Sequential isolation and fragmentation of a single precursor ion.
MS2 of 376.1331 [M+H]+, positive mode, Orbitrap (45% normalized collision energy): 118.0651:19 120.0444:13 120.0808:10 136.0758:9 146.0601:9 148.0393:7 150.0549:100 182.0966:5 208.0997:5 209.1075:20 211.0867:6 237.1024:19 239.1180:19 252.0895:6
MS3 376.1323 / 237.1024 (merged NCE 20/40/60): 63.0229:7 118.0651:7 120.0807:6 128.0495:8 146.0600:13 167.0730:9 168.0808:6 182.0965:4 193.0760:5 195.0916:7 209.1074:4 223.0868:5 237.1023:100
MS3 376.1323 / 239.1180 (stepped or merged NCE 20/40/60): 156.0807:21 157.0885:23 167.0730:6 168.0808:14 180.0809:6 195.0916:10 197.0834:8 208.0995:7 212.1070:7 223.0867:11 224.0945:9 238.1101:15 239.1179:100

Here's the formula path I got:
C18H22N3O4S+, minus C3H9NO3S gives C15H13N2O+
C18H22N3O4S+, minus C3H7NO3S gives C15H15N2O+
formula: C18H21N3O4S
smiles: c1cc(S(=O)(=O)NCC)cc2c1CCN2C(=O)Cc1ccc(OC)cn1
